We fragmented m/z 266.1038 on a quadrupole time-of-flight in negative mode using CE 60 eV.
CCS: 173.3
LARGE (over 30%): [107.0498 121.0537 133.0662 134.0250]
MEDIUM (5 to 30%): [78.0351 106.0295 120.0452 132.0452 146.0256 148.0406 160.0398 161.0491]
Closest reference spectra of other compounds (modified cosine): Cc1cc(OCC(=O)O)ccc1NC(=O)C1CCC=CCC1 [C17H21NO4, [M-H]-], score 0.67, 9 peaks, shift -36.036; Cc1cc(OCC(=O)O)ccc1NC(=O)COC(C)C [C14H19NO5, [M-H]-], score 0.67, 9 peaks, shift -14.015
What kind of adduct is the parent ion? [M-H]-
From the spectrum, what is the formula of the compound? C13H17NO5
Which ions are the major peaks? 161.0491 C9H7NO2-, 160.0398 C9H6NO2-, 148.0406 C8H6NO2-, 146.0256 C8H4NO2-, 134.0250 C7H4NO2-, 133.0662 C9H9O-, 121.0537 C7H7NO-, 107.0498 C7H7O-
m/z 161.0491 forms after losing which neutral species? C4H9O3
In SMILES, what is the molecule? c1(OCC(=O)O)ccc(NC(=O)C(C)OC)c(C)c1
